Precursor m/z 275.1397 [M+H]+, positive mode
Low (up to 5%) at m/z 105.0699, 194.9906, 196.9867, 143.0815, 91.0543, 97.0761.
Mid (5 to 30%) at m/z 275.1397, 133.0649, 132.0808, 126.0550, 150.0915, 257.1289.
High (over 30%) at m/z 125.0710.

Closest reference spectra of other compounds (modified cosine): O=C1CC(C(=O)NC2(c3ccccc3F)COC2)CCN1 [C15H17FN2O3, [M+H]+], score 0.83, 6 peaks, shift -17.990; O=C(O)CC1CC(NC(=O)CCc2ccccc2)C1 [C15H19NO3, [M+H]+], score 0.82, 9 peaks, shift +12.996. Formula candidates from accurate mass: C10H21F3N2OS (-0.9 ppm), C12H19FN2O4 (-1.7 ppm), C15H18N2O3 (+2.5 ppm), C13H20F2N2S (+3.3 ppm), C12H22ClF3O (+4.7 ppm); 9 CHNOPSFCl formulas within 5 ppm. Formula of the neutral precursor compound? C15H18N2O3. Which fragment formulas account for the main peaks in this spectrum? 133.0649 C9H9O+; 132.0808 C9H10N+; 125.0710 C6H9N2O+. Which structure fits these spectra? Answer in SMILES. O=C(CC1CCNC1=O)NC1(c2ccccc2)COC1. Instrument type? Orbitrap ID-X. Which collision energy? NCE 20%.
